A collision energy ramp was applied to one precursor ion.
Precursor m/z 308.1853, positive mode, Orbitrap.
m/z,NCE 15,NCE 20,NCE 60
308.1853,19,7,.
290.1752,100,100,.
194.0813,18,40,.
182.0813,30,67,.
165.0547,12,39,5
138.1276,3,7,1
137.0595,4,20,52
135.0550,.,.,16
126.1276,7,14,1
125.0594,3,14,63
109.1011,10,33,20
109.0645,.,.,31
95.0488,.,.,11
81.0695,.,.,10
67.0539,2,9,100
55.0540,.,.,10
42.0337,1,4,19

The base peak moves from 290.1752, C17H24NO3+, at the lowest energy to 67.0539, C5H7+, at the highest.
Note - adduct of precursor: [M+H]+. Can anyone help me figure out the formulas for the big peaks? 290.1752 C17H24NO3+; 194.0813 C10H12NO3+; 182.0813 C9H12NO3+; 165.0547 C9H9O3+; 137.0595 C8H9O2+; 126.1276 C8H16N+; 125.0594 C7H9O2+; 109.1011 C8H13+. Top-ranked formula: C17H25NO4. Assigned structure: COc1cccc(OCC(=O)NCC(O)C2CCCCC2)c1.
